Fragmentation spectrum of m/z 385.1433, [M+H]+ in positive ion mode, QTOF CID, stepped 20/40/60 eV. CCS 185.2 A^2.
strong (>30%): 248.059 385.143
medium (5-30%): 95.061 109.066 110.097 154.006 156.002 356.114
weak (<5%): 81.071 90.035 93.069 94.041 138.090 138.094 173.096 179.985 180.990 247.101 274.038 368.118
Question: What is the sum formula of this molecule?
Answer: C20H21ClN4O2
Question: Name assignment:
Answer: N-{3-chloro-4-[(pyridin-3-yl)carbamoyl]phenyl}-6-azaspiro[2.5]octane-1-carboxamide
Question: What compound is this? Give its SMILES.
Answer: O=C(Nc1cccnc1)c1ccc(NC(=O)C2CC23CCNCC3)cc1Cl
